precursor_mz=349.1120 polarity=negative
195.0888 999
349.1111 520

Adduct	[M-H]-
Formula	C16H16F2N4O3
Fragments	195.0888 C8H11N4O2-
Groups	amide, benzene ring, pyrrolidine, aryl fluoride
Smiles	Nc1nnc(C23COCC2CN(C(=O)Cc2ccc(F)cc2F)C3)o1
Instrument	Bruker timsTOF Pro 2
Collision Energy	20 eV
Ccs	177.5
